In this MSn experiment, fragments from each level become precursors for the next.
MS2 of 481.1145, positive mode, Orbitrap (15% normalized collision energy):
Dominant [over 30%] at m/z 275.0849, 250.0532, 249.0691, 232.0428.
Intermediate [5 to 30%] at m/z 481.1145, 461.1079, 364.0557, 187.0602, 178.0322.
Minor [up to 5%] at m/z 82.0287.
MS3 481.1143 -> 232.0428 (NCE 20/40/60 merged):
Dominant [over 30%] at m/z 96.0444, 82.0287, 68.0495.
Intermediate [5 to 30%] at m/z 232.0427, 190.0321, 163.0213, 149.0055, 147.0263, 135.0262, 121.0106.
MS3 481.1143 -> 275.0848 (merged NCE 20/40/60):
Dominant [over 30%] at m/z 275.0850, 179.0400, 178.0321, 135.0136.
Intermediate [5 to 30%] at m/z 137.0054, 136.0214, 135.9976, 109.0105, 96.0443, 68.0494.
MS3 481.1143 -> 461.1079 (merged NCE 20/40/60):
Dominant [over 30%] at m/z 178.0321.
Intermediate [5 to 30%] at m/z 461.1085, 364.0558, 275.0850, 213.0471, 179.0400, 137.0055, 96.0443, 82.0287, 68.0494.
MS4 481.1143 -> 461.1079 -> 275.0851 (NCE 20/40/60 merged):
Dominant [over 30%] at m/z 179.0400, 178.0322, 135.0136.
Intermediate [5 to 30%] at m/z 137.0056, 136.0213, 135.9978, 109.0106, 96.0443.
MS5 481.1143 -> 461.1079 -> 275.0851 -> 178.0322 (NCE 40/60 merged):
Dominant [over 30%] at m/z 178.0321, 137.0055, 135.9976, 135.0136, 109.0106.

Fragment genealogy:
C21H20F3N4O4S+ -(C9H10F3N3O2)-> C12H10NO2S+
C21H20F3N4O4S+ -(C7H5F3N2O2)-> C14H15N2O2S+
C21H20F3N4O4S+ -(FH)-> C21H19F2N4O4S+ -(C7H4F2N2O2)-> C14H15N2O2S+ -(C5H7NO)-> C9H8NOS+
{"adduct": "[M+H]+", "formula": "C21H19F3N4O4S", "smiles": "Cc1cc(CSc2ccccc2C(=O)NCCNc2ccc(C(F)(F)F)cc2[N+](=O)[O-])on1"}
